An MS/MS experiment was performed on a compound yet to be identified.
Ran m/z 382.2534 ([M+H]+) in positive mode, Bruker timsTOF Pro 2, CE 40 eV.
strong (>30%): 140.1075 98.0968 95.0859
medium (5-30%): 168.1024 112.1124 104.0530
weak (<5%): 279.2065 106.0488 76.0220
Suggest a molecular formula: C20H35N3O2S
What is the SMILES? C1CSCCN1C1(CNC(=O)C2(NC(C)=O)CCCCC2)CCCCC1
